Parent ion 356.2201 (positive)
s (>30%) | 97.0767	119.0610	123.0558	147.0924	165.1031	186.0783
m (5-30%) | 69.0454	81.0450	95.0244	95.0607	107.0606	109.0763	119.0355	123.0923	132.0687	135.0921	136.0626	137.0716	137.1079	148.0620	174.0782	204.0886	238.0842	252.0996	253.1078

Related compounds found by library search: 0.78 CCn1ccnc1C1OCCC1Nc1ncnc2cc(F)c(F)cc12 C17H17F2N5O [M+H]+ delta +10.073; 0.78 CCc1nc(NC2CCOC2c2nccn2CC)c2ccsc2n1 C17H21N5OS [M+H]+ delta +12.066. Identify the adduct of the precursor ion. [M+H]+. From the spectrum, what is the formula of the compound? C18H25N7O. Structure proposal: CCn1ccnc1C1OCCC1Nc1ncnc2c1cnn2C(C)(C)C. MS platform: Bruker timsTOF Pro 2. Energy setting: 60 eV. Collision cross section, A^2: 191.2.
